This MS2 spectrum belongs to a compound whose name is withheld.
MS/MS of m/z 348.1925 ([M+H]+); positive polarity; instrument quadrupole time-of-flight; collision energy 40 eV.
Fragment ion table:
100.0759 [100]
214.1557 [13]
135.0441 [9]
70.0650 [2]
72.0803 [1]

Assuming [M+H]+, what neutral mass results? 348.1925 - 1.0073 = 347.1852 Da.
Elemental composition C18H25N3O4 (+2.1 ppm, RDBE 8), picked from 35 formulas within 10 ppm.
Interpreting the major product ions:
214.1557 C10H20N3O2+, loss of C8H6O2
135.0441 C8H7O2+, loss of C10H19N3O2
100.0759 C5H10NO+, loss of C13H16N2O3; methylene-morpholinium
These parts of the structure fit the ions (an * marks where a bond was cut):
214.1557 *N1CCN(C(=O)CN2CCOCC2)CC1
135.0441 *C(=O)c1ccc(C)cc1O
100.0759 *CN1CCOCC1
The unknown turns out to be 1-[4-(2-hydroxy-4-methylbenzoyl)piperazin-1-yl]-2-(morpholin-4-yl)ethan-1-one; its formula is C18H25N3O4 and its SMILES is Cc1ccc(C(=O)N2CCN(C(=O)CN3CCOCC3)CC2)c(O)c1.
